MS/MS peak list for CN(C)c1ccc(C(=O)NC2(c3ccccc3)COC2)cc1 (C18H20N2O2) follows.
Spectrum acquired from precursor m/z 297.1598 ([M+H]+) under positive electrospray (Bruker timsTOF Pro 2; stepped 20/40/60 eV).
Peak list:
mz 77.0393 intensity 9 "C6H5+", mz 79.0549 intensity 6 "C6H7+", mz 91.0547 intensity 5 "C7H7+", mz 103.0548 intensity 6 "C8H7+", mz 104.0514 intensity 3 "C7H6N+", mz 105.0642 intensity 12, mz 115.0548 intensity 2 "C9H7+", mz 120.0816 intensity 10 "C8H10N+", mz 122.0970 intensity 3 "C8H12N+", mz 134.0611 intensity 25 "C8H8NO+", mz 147.0928 intensity 11 "C9H11N2+", mz 148.0767 intensity 100 "C9H10NO+", mz 165.1031 intensity 5 "C9H13N2O+", mz 267.1496 intensity 9 "C17H19N2O+", mz 297.1598 intensity 97 "C18H21N2O2+"
CCS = 172.4
